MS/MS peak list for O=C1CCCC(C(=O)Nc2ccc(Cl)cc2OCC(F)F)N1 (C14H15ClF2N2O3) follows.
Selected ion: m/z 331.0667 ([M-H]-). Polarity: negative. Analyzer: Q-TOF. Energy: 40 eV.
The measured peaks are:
above 30% of base peak: 167.9861 166.0069
5-30%: 111.0009 138.0116 151.9923 132.0088 142.0068
below 5%: 130.0300 96.0449
CCS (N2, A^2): 171.5
